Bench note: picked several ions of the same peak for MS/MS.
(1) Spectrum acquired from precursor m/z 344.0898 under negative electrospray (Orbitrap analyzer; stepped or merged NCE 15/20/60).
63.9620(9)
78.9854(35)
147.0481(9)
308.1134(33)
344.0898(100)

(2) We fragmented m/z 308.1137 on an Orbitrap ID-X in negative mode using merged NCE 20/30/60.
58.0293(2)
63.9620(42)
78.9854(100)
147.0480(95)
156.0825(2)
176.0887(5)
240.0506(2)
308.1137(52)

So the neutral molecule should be 309.1204 from 344.0898 as [M+Cl]-, 309.1210 from 308.1137 as [M-H]-.
Formula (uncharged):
C13H21F2NO3S
Fragment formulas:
from the [M+Cl]- precursor, 308.1134 C13H20F2NO3S-, 147.0481 C6H11O2S-, 78.9854 CH3O2S-, 63.9620 O2S-
What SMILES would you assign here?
O=C(CS(=O)(=O)C1CCCC1)NC1CCC(F)(F)CC1
